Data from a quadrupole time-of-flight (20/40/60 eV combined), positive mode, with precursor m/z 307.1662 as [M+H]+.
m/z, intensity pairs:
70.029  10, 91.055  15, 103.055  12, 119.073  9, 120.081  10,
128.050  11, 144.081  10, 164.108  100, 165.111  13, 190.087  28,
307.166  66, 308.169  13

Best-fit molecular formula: C16H22N2O4. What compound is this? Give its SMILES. O=C(NCC1COCCO1)N1CCOC(c2ccccc2)C1.
